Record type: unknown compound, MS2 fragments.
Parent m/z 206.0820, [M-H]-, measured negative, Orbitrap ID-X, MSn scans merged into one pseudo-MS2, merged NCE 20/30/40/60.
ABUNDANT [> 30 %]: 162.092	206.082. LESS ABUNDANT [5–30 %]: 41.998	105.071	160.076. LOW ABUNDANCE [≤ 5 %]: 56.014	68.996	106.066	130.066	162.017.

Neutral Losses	CO2 (carbon dioxide) to 162.092; CH2O2 (formic acid (or H2O + CO)) to 160.076
Diagnostic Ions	41.998 = cyanate
Formula	C11H13NO3
Groups	carboxylic acid; amide; benzene ring
Smiles	Cc1cc(C)cc(C(=O)NCC(=O)O)c1
Name	3,5-dimethylbenzoic acid glycine
